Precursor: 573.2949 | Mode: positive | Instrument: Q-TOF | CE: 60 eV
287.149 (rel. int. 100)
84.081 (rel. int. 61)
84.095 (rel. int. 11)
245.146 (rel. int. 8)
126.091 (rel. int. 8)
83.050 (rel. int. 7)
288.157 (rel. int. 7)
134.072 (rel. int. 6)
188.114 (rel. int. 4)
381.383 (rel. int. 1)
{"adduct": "[2M+H]+", "formula": "C15H18N4O2", "name": "1-{3-methyl-3-[3-(6-methylpyridin-3-yl)-1,2,4-oxadiazol-5-yl]pyrrolidin-1-yl}ethan-1-one", "smiles": "CC(=O)N1CCC(C)(c2nc(-c3ccc(C)nc3)no2)C1"}
